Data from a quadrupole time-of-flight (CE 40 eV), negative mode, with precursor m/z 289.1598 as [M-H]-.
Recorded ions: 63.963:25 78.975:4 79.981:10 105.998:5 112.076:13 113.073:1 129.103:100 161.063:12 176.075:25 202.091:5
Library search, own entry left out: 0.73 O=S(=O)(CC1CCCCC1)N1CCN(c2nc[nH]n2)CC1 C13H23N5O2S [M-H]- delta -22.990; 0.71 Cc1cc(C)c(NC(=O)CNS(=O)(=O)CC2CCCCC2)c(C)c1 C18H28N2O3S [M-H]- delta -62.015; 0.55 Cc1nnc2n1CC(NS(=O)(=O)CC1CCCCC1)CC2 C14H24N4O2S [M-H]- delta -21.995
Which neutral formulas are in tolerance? C13H26N2O3S (+2.3 ppm), C18H23FO2 (-3.9 ppm), C15H27ClO3 (+7.6 ppm), C14H27O4P (+8.2 ppm), C13H23FN2O4 (+10.0 ppm); 14 CHNOPSFCl formulas within 10 ppm
Formula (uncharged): C13H26N2O3S
What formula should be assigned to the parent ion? C13H25N2O3S-
Note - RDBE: 2
Structural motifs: amide; sulfonamide
SMILES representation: CCCNC(=O)C(C)NS(=O)(=O)CC1CCCCC1
